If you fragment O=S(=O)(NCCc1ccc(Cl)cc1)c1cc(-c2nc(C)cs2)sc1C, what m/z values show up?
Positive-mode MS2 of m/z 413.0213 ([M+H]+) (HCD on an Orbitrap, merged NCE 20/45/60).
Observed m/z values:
tall: m/z 413.0206; 194.0092; 210.0043
medium: m/z 160.0215; 150.0370; 195.0170; 161.0293; 182.0092; 257.9713; 124.0214; 139.0309
short: m/z 179.9936
